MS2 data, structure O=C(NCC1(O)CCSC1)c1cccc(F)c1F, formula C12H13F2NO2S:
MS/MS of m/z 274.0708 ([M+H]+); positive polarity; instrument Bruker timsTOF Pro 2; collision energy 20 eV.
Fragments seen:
- abundant (over 30%): 99.028
- less abundant (5 to 30%): 101.020; 256.061 [C12H12F2NOS+]
- low abundance (up to 5%): 141.014; 141.017; 170.045
